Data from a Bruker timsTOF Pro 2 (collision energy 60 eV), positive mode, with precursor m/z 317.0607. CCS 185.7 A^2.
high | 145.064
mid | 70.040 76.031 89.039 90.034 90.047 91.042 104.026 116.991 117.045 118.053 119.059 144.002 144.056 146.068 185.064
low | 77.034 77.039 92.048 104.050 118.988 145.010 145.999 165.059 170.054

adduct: [M+H]+
neutral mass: 316.0527
formula: C15H10ClFN4O
fragments: 185.064 C12H8FN+; 144.002 C6H4ClFN+; 90.034 C6H4N+; 89.039 C7H5+; 70.040 C2H4N3+
smiles: O=C(Nc1ccc(Cl)cc1F)c1ccc(-n2cncn2)cc1
name: N-(4-chloro-2-fluorophenyl)-4-(1H-1,2,4-triazol-1-yl)benzamide
